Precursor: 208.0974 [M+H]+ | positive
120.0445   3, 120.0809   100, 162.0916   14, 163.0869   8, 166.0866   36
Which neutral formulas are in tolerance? C8H14FNO4 (-2.7 ppm), C11H13NO3 (+2.8 ppm), C9H15F2NS (+3.8 ppm). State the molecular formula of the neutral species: C11H13NO3. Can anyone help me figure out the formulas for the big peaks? 166.0866 C9H12NO2+, 162.0916 C10H12NO+, 120.0809 C8H10N+. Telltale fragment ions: 120.0809 = phenylalanine immonium. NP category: Amino acids and Peptides / Small peptides / Dipeptides. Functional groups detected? carboxylic acid, amide, benzene ring. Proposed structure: O=C(O)C(Cc1ccccc1)NC(C)=O. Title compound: N-Acetyl-L-phenylalanine. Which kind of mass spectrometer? Orbitrap ID-X. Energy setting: NCE 20.
